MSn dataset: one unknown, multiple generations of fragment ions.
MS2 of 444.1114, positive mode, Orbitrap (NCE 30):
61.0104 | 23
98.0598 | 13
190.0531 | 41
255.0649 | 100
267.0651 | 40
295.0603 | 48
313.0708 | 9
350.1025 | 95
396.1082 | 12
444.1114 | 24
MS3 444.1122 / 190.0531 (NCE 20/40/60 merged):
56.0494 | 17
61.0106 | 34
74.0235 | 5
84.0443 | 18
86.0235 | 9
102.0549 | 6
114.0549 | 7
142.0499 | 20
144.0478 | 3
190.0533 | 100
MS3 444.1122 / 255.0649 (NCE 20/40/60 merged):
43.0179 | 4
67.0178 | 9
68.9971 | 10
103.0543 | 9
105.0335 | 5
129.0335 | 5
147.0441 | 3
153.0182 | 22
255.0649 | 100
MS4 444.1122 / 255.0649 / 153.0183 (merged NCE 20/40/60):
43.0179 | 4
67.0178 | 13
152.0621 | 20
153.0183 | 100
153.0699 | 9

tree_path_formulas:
C22H22NO7S+, minus C15H10O4 gives C7H12NO3S+
C22H22NO7S+, minus C7H11NO3S gives C15H11O4+
1. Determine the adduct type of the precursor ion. [M+H]+
2. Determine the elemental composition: C22H21NO7S
3. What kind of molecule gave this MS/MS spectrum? Phenylpropanoids and polyketides > Flavonoids
4. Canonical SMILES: Oc1cc(OCC(=O)NC(CCSC)C(=O)O)cc2oc(-c3ccccc3)cc(=O)c12
